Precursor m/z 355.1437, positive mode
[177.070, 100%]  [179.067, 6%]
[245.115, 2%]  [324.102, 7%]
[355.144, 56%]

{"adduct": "[M+H]+", "candidate_formulas": "C15H22N4O4S (+0.7 ppm), C12H23FN4O5S (-2.5 ppm), C8H19F5N8S (-2.6 ppm); 74 CHNOPSFCl formulas within 10 ppm", "formula": "C15H22N4O4S", "smiles": "CNC(=O)c1cccc(NC(=O)CN2CCN(S(C)(=O)=O)CC2)c1", "instrument": "Bruker timsTOF Pro 2", "collision_energy": "20 eV", "ccs": "187.7"}
